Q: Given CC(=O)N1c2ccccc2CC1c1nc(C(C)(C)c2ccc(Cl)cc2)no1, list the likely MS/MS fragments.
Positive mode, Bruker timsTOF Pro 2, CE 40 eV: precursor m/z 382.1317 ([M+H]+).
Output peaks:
mz	height
118.0660	100.0
153.0475	69.3
125.0159	60.7
178.0426	10.7
195.0690	4.6
91.0547	3.5
138.0116	2.6
Ion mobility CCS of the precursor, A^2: 187.3
